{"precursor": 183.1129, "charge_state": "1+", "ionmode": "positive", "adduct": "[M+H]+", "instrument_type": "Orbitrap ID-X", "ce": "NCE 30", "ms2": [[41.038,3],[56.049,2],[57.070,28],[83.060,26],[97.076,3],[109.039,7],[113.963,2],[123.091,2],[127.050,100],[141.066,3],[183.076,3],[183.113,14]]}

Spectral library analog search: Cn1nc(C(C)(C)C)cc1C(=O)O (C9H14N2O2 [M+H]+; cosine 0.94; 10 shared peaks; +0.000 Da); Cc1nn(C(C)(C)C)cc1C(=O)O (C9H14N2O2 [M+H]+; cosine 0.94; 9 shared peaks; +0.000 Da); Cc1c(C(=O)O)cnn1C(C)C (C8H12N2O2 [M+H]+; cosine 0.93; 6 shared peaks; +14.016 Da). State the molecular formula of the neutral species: C9H14N2O2. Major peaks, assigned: 127.050 C5H7N2O2+, 83.060 C4H7N2+, 57.070 C4H9+. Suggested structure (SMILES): CCC(C)n1ncc(C(=O)O)c1C.
